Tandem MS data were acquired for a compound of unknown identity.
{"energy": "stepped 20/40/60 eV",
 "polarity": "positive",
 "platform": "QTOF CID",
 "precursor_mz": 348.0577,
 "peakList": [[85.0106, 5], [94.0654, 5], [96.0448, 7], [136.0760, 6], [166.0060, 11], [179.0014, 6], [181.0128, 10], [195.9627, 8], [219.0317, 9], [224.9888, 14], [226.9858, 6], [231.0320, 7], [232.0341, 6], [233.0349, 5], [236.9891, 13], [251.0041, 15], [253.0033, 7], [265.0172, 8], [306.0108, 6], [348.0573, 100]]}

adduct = [M+H]+
neutral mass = 347.0495
precursor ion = C16H15ClN3O2S+
fragments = 306.0108 C13H9ClN3O2S+, 251.0041 C11H8ClN2OS+, 236.9891 C10H6ClN2OS+, 224.9888 C9H6ClN2OS+, 219.0317 C11H8ClN2O+, 195.9627 C8H3ClNOS+, 179.0014 C8H4ClN2O+, 96.0448 C5H6NO+
formula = C16H14ClN3O2S
rdbe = 11
groups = thioether; benzene ring; pyrimidine; aryl chloride
smiles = C=CCn1c(SCc2cc(C)on2)nc2cc(Cl)ccc2c1=O
